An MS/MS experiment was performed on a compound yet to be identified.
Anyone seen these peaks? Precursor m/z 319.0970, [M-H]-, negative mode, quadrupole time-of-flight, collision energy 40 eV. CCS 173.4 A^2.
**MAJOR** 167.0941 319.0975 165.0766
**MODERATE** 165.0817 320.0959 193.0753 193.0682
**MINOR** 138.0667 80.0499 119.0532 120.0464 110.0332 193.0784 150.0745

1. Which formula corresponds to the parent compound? C15H17ClN4O2
2. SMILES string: Cc1ccc(C(=O)N2CCCC(c3nc(=O)[nH][nH]3)C2)c(Cl)c1
3. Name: 5-[1-(2-chloro-4-methylbenzoyl)piperidin-3-yl]-2,3-dihydro-1H-1,2,4-triazol-3-one
